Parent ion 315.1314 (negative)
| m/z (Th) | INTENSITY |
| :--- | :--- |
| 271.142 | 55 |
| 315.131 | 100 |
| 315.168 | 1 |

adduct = [M-H]-
neutral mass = 316.1399
formula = C15H19F3N2O2
fragments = 271.142 C14H18F3N2-
neutral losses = CO2 (carbon dioxide) to 271.142
groups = carboxylic acid; tertiary amine; benzene ring; piperazine; trifluoromethyl
smiles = CCN1CCN(Cc2ccc(C(=O)O)cc2C(F)(F)F)CC1
instrument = Orbitrap ID-X
collision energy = 20% (normalized)
